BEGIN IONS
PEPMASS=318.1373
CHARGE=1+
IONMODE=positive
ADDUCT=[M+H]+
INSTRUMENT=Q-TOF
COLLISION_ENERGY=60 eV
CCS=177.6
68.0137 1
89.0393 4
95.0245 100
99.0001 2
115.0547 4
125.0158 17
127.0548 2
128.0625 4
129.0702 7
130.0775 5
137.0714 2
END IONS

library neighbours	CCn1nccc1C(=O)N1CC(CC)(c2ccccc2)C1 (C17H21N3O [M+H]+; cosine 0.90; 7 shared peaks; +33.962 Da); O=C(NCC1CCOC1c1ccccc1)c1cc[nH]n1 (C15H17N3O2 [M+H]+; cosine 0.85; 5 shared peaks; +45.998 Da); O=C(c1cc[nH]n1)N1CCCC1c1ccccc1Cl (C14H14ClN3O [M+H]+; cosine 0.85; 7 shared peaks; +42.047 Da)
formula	C17H20ClN3O
diagnostic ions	125.0158 = chlorobenzyl
name	4-{3-[(2-chlorophenyl)methyl]azetidine-1-carbonyl}-1-(propan-2-yl)-1H-pyrazole
smiles	CC(C)n1cc(C(=O)N2CC(Cc3ccccc3Cl)C2)cn1
